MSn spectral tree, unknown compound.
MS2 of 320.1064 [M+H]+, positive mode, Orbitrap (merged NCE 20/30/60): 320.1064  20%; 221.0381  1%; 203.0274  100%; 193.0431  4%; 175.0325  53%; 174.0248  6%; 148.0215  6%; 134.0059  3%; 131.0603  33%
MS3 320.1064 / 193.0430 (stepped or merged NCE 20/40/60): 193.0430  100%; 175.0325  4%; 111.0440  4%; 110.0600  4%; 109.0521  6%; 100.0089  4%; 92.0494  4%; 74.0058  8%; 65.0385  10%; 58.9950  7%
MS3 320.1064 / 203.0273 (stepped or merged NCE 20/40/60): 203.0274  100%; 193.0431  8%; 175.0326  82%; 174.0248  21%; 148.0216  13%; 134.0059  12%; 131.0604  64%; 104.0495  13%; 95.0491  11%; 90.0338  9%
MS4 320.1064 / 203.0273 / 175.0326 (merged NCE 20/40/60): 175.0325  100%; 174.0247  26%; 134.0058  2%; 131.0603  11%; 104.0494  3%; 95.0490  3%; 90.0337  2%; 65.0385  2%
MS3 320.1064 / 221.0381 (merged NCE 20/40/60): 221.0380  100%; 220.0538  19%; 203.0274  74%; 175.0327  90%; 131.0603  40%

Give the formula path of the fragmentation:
C15H18N3O3S+, minus C5H11NO2 gives C10H7N2OS+, minus CO gives C9H7N2S+
Question: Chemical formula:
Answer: C15H17N3O3S
Question: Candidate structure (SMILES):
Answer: O=C(NCC1COCCO1)c1cccc(Nc2nccs2)c1
